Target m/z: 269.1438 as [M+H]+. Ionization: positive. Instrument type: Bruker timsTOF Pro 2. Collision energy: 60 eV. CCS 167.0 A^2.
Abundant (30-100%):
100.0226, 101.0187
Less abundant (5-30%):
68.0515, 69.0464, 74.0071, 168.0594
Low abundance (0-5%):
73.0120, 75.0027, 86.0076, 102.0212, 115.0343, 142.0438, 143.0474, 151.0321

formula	C12H20N4OS
smiles	CC(Nc1nc(C2CC2)ns1)C(=O)NC(C)(C)C
